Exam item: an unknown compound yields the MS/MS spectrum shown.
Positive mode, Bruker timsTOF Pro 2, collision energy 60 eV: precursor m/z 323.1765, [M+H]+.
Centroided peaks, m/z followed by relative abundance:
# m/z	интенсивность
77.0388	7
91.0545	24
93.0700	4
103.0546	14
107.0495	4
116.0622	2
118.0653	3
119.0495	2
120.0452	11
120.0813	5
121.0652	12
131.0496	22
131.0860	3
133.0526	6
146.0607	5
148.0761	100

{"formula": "C20H22N2O2", "smiles": "O=C(C1NCCOc2ccccc21)N1CC(Cc2ccccc2)C1"}
